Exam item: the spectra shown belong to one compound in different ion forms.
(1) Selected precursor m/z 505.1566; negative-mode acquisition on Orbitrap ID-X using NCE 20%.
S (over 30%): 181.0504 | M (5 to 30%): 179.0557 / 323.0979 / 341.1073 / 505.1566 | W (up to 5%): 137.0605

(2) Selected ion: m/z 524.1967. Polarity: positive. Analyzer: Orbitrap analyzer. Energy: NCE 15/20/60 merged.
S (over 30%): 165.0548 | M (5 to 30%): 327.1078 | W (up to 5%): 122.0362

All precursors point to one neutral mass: 506.1639 from 505.1566 as [M-H]-, 506.1629 from 524.1967 as [M+NH4]+.
FORMULA: C21H30O14
FRAGMENTS: from the [M-H]- precursor, 341.1073 C12H21O11-, 323.0979 C12H19O10-, 181.0504 C9H9O4-, 179.0557 C6H11O6-, 137.0605 C8H9O2-
CLASS: Organooxygen compounds / Carbohydrates and carbohydrate conjugates
SMILES: COc1cc(O)cc(C)c1C(=O)OC1C(CO)OC(OC2C(O)C(O)C(O)C(O)C2O)C(O)C1O
